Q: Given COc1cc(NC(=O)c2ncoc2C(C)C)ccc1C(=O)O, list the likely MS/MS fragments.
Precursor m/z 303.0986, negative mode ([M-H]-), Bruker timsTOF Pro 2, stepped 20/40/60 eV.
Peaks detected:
high [above 30% of base peak] at m/z 303.0997, 107.0381, 275.1041, 166.0512, 122.0610.
mid [5-30%] at m/z 118.0294, 288.0754, 259.1091, 151.0271, 231.1140.
low [below 5%] at m/z 201.0314, 192.0300.
